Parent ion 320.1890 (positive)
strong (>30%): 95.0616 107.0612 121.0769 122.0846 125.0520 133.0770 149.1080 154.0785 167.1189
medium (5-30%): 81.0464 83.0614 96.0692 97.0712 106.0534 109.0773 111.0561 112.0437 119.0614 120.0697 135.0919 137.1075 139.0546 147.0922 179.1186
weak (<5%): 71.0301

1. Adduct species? [M+H]+
2. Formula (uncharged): C16H22FN5O
3. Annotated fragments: 167.1189 C9H15N2O+; 154.0785 C7H9FN3+; 147.0922 C9H11N2+; 125.0520 C6H6FN2+; 83.0614 C4H7N2+
4. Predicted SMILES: CCc1ncnc(NCC2CCCOC2c2nccn2C)c1F
5. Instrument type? Bruker timsTOF Pro 2
6. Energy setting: 60 eV
7. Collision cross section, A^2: 173.7
